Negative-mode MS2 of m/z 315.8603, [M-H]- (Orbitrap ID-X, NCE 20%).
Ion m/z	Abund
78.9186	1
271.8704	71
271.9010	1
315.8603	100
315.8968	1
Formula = C9H5Br2NO2
Fragments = 271.8704 C8H4Br2N-
Neutral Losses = CO2 (carbon dioxide) to 271.8704
Class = Organoheterocyclic compounds > Indoles and derivatives
Smiles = O=C(O)c1c[nH]c2cc(Br)c(Br)cc12
